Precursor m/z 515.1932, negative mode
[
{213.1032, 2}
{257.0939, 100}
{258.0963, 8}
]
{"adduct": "[2M-H]-", "neutral_mass": "258.1004", "formula": "C14H14N2O3", "precursor_ion": "C28H27N4O6-", "fragments": "257.0939 C14H13N2O3-", "groups": "carboxylic acid; amide; benzene ring; indole", "smiles": "O=C(NC1(C(=O)O)CCC1)c1cc2ccccc2[nH]1", "instrument": "Bruker timsTOF Pro 2", "collision_energy": "20 eV", "ccs": "231.8"}
